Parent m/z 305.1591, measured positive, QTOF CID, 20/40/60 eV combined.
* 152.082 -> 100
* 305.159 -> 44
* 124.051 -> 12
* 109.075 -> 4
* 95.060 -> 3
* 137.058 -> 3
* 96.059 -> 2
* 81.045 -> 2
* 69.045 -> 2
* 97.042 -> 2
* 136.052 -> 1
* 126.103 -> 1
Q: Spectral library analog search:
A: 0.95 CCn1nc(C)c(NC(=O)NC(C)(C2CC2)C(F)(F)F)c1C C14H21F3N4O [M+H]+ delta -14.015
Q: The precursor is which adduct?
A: [M+H]+
Q: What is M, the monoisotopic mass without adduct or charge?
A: 304.1511
Q: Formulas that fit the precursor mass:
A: C13H19F3N4O (+2.4 ppm), C11H16N10O (+3.2 ppm), C15H28O2S2 (-4.1 ppm); 23 CHNOPSFCl formulas within 10 ppm
Q: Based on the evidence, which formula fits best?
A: C13H19F3N4O
Q: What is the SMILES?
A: CCc1nn(C)cc1NC(=O)NC(C)(C1CC1)C(F)(F)F
